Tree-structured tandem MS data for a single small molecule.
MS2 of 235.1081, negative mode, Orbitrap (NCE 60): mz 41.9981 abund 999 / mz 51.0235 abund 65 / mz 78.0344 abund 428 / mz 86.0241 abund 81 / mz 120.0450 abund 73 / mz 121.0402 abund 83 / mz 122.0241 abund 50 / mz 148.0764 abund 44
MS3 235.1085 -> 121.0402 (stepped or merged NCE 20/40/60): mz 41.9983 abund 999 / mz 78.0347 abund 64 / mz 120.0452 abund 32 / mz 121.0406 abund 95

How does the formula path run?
C12H15N2O3- -(C6H10O2)-> C6H5N2O-
ADDUCT	[M-H]-
FORMULA	C12H16N2O3
SMILES	CC(C)C(C)(NC(=O)c1cccnc1)C(=O)O
